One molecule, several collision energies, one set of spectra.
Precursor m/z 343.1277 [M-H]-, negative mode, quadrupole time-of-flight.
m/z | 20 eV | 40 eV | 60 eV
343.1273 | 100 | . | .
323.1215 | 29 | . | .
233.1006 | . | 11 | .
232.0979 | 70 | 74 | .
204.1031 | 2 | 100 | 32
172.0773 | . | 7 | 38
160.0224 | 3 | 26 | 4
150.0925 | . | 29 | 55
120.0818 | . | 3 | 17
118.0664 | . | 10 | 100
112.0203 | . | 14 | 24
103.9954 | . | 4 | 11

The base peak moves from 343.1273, C16H18F3N2O3-, at the lowest energy to 118.0664, C8H8N-, at the highest.
- Assigned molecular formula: C16H19F3N2O3
- Please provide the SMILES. COC(C)c1cccc(NC(=O)C2CC(=O)N(CC(F)(F)F)C2)c1
